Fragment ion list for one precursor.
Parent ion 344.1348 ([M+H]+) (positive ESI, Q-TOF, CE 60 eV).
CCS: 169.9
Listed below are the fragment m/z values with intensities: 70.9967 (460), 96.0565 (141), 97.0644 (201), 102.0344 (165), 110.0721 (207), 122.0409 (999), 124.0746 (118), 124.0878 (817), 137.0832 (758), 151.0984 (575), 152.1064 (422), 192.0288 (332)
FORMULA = C17H18FN5S
SMILES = CCc1nnc2n1CCN(Cc1csc(-c3ccccc3F)n1)C2
